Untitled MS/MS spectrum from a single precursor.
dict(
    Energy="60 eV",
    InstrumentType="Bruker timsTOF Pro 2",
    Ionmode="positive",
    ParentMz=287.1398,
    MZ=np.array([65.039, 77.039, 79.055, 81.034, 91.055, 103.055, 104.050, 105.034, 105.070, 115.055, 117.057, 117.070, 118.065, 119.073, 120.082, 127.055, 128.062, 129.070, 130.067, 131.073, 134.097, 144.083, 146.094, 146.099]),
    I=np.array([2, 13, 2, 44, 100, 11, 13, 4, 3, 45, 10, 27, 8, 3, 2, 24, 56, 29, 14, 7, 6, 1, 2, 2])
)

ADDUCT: [M+H]+
PRECURSOR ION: C16H19N2O3+
FRAGMENTS: 130.067 C9H8N+; 129.070 C10H9+; 128.062 C10H8+; 127.055 C10H7+; 117.070 C9H9+; 115.055 C9H7+; 91.055 C7H7+; 81.034 C5H5O+
FORMULA: C16H18N2O3
GROUPS: urea; benzene ring; furan
SMILES: O=C(NCc1ccco1)NC1CCOC1c1ccccc1
NAME: 3-[(furan-2-yl)methyl]-1-(2-phenyloxolan-3-yl)urea
